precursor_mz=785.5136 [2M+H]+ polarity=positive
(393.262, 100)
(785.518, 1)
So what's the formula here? C19H32N6O3
Assign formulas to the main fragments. 393.262 C19H33N6O3+
MS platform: Bruker timsTOF Pro 2
Collision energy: 20 eV
Collision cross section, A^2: 279.1
